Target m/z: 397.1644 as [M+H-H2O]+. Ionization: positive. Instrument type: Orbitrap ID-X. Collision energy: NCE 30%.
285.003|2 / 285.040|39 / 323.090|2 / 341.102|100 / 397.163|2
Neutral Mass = 414.1679
Formula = C23H26O7
Fragments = 341.102 C19H17O6+; 285.040 C15H9O6+
Class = Organoheterocyclic compounds > Benzopyrans
Smiles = CC(C)=CCc1c(O)cc2oc3cc(O)c(O)c(CCC(C)(C)O)c3c(=O)c2c1O
Name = Garcinone C
